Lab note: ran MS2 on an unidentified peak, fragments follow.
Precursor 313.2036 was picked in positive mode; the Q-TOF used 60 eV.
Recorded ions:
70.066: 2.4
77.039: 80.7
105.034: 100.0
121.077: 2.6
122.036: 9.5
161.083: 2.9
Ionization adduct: [M+H]+. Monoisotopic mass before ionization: 312.1950. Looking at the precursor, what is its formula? C18H25N4O+. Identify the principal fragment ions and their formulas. 122.036 C5H4N3O+; 105.034 C7H5O+; 77.039 C6H5+. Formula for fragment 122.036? C5H4N3O+. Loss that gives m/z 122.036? C13H21N. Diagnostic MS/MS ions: 105.034 = benzoyl; 77.039 = phenyl. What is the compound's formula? C18H24N4O. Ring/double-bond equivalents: 9. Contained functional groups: amide; tertiary amine; benzene ring; piperidine; pyrazole. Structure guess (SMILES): CC(C)N1CCCC(c2n[nH]cc2NC(=O)c2ccccc2)C1.
